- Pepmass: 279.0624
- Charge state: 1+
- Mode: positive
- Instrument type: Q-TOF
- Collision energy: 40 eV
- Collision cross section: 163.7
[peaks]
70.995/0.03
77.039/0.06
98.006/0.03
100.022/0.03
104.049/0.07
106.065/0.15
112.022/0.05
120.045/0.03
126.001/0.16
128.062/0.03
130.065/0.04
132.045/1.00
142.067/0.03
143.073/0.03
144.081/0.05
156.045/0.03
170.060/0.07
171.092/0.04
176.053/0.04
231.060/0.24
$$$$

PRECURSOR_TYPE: [M+H]+. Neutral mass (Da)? 278.0548. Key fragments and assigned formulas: 231.060 C12H11N2OS+; 132.045 C8H6NO+; 126.001 C5H4NOS+. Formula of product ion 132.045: C8H6NO+. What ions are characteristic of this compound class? 77.039 = phenyl. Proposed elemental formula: C13H14N2OS2. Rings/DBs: 8. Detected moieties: amide; thioether; benzene ring; thiazole. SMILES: n1csc(C(=O)Nc2ccccc2CSC)c1C.
